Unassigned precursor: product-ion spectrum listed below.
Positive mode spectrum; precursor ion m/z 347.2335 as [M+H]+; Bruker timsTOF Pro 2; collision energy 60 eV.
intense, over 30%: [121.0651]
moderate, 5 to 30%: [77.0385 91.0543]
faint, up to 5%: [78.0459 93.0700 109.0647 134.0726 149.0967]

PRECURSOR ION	C20H31N2O3+
FORMULA	C20H30N2O3
RDBE	7
SMILES	COc1ccc(C(C)CN2CCC(C(=O)N3CCOCC3)CC2)cc1
NAME	4-{1-[2-(4-methoxyphenyl)propyl]piperidine-4-carbonyl}morpholine
